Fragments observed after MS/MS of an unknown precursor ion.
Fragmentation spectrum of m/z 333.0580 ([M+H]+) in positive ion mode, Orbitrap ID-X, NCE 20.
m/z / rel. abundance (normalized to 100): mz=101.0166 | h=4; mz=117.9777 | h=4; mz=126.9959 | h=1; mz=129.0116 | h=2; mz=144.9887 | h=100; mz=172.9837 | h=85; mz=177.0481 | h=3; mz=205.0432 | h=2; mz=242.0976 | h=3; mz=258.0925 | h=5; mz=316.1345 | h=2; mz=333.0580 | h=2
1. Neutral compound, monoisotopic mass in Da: 332.0514
2. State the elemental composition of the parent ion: C13H13N6OS2+
3. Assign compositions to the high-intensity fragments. 172.9837 C5H5N2OS2+, 144.9887 C4H5N2S2+, 101.0166 C3H5N2S+
4. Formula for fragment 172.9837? C5H5N2OS2+
5. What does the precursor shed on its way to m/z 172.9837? C8H8N4
6. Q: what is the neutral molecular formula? C13H12N6OS2
7. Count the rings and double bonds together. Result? 11
8. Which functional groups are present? amide; thioether; benzene ring; thiazole
9. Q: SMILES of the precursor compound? Cc1ccc(-n2nnnc2SCC(=O)Nc2nccs2)cc1
